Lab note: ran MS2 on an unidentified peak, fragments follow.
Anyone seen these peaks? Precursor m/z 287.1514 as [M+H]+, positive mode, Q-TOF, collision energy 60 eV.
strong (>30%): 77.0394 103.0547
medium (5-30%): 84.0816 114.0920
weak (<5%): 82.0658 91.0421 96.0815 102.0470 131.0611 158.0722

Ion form [M+H]+; neutral M computed as 287.1514 - 1.0073 = 286.1441.
formula_candidates=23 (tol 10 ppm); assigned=C15H18N4O2; error=+4.0 ppm; rdbe=9
Peak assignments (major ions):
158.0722 C9H8N3+, loss of C6H11NO2
114.0920 C6H12NO+, loss of C9H7N3O
84.0816 C5H10N+, loss of C10H9N3O2
82.0658 C5H8N+, loss of C10H11N3O2
77.0394 C6H5+, loss of C9H14N4O2; phenyl
Fragment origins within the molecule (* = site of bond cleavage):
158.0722 *Cc1ncn(-c2ccccc2)n1
114.0920 *C(=O)C1(C)CCCN1*
84.0816 *N1CCCC1(*)C
82.0658 *N1CCCC1(*)C
The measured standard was 2-methyl-1-[(1-phenyl-1H-1,2,4-triazol-3-yl)methyl]pyrrolidine-2-carboxylic acid (C15H18N4O2), SMILES CC1(C(=O)O)CCCN1Cc1ncn(-c2ccccc2)n1.
